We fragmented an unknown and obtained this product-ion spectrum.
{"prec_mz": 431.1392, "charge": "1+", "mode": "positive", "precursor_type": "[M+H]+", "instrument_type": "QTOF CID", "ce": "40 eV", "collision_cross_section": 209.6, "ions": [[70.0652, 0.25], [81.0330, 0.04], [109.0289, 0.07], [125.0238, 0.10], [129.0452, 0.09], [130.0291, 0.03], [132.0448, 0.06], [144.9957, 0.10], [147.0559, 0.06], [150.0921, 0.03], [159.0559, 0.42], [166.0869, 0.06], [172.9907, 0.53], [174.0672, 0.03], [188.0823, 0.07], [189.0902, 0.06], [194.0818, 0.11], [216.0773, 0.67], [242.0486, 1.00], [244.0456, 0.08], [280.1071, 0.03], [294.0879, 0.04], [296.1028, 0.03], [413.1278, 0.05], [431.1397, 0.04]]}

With [M+H]+ as the ion type, we get M = 431.1392 - 1.0073 = 430.1319.
Taking C20H22N4O5S from the 241 candidates at 10 ppm (+1.9 ppm error, RDBE 12).
So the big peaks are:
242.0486 C10H12NO4S+, loss of C10H11N3O
216.0773 C11H10N3O2+, loss of C9H13NO3S
172.9907 C6H5O4S+, loss of C14H18N4O
159.0559 C9H7N2O+, loss of C11H16N2O4S
70.0652 C4H8N+, loss of C16H15N3O5S; pyrrolinium (proline/pyrrolidine immonium)
Possible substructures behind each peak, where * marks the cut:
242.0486 *C(=O)c1cc(S(=O)(=O)N2CCCC2)c(C)o1
216.0773 *C(=O)N(C)Cc1nc2ccccc2c(=O)[nH]1
172.9907 *C(=O)c1cc(S(*)(=O)=O)c(C)o1
159.0559 *Cc1nc2ccccc2c(=O)[nH]1
Final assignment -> N,5-dimethyl-N-[(4-oxo-3,4-dihydroquinazolin-2-yl)methyl]-4-(pyrrolidine-1-sulfonyl)furan-2-carboxamide, C20H22N4O5S, Cc1oc(C(=O)N(C)Cc2nc3ccccc3c(=O)[nH]2)cc1S(=O)(=O)N1CCCC1
